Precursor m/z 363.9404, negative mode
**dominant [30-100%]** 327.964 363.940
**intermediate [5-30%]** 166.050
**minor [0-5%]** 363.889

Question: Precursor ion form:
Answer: [M+Cl]-
Question: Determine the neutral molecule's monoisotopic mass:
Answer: 328.9721
Question: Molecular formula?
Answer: C12H12BrNO3S
Question: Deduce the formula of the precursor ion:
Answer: C12H12BrClNO3S-
Question: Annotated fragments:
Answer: 327.964 C12H11BrNO3S-; 166.050 C8H8NO3-
Question: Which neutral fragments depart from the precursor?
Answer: ClH (hydrogen chloride) to 327.964
Question: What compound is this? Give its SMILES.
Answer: c1(C(=O)NCC(C)(O)c2ccco2)cc(Br)cs1
Question: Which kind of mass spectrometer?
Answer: Orbitrap ID-X
Question: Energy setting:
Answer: NCE 15
